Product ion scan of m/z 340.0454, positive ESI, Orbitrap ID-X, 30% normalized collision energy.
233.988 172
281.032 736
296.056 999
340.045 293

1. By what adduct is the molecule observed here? [M+H-H2O]+
2. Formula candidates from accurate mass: C20H14Cl2FN (-0.1 ppm), C17H11NO8 (+0.6 ppm), C12H14F3NO6S (-2.0 ppm); 65 CHNOPSFCl formulas within 5 ppm
3. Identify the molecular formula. C17H11NO8
4. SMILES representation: c1c([N+](=O)[O-])c2c(C(=O)O)cc3c(c2c2cc(O)cc(OC)c12)OCO3
5. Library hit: Aristolochic acid d
6. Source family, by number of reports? Aristolochiaceae
